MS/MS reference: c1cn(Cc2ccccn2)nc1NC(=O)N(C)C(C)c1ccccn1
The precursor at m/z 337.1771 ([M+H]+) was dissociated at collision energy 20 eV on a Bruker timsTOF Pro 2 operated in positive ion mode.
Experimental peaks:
106.066 [4]; 137.108 [89]; 164.092 [2]; 175.098 [2]; 201.078 [100]; 202.063 [3]; 202.075 [9].
